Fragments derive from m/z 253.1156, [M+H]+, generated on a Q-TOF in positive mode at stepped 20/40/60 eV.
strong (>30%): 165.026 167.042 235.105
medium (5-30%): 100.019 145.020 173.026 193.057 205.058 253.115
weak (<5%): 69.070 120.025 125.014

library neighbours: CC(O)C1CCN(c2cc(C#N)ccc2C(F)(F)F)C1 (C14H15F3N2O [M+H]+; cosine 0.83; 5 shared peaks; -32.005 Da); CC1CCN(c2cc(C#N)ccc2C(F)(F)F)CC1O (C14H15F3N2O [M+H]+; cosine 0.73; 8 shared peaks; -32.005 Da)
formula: C13H14F2N2O
fragments: 235.105 C13H13F2N2+; 205.058 C11H7F2N2+; 193.057 C10H7F2N2+; 167.042 C8H5F2N2+; 165.026 C8H3F2N2+
name: 3,5-difluoro-4-[3-(1-hydroxyethyl)pyrrolidin-1-yl]benzonitrile
smiles: CC(O)C1CCN(c2c(F)cc(C#N)cc2F)C1
